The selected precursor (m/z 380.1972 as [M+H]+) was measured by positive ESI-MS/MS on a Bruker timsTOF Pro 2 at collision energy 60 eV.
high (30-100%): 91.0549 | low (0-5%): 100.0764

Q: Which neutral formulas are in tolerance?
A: C14H27ClFN7O2 (+0.1 ppm), C22H25N3O3 (+0.9 ppm), C22H25F4N (-6.3 ppm), C16H30ClN3O5 (+6.7 ppm), C15H30N3O6P (+7.1 ppm); 58 CHNOPSFCl formulas within 10 ppm
Q: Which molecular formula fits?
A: C22H25N3O3
Q: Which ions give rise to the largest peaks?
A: 91.0549 C7H7+
Q: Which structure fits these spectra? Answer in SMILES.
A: CC1CN(Cc2ccccc2)CC(C(=O)Nc2ccc3c(c2)NC(=O)CC3)O1
